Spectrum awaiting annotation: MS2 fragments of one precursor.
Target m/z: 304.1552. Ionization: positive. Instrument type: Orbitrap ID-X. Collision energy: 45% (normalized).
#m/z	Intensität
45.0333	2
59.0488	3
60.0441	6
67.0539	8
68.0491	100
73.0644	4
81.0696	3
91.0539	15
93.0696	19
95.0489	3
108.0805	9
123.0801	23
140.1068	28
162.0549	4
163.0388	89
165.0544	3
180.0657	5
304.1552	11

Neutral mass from [M+H]+: 304.1552 - 1.0073 = 303.1479 Da.
Accurate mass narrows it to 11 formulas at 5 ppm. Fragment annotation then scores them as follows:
C10H21N7O2S +0.6 ppm, 99%
C14H22FNO5 -0.9 ppm, 68%
C17H21NO4 +2.9 ppm, 100%
C15H23F2NOS +3.6 ppm, 99%
In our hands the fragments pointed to C17H21NO4: +2.9 ppm, RDBE 8.
Fragment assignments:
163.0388 C9H7O3+, loss of C8H15NO
140.1068 C8H14NO+, loss of C9H8O3
123.0801 C8H11O+, loss of C9H11NO3
108.0805 C7H10N+, loss of C10H12O4
93.0696 C7H9+, loss of C10H13NO4
91.0539 C7H7+, loss of C10H15NO4
68.0491 C4H6N+, loss of C13H16O4
Assign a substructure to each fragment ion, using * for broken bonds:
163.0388 *C(=O)c1ccc(C(=O)OC)cc1
140.1068 *N1C2CCC1CC(OC)C2
123.0801 *C1CCC(*)CC(OC)C1
108.0805 *C1CC2CCC(C1)N2*
All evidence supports C17H21NO4 with the connectivity COC(=O)c1ccc(C(=O)N2C3CCC2CC(OC)C3)cc1.
